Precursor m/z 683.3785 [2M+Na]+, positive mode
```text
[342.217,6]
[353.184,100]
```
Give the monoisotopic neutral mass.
330.1943
Suggest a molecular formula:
C19H26N2O3
Can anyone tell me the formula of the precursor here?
C38H52N4NaO6+
Give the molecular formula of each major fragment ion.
353.184 C19H26N2NaO3+
Instrument:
Bruker timsTOF Pro 2
Which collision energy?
40 eV
CCS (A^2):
255.5
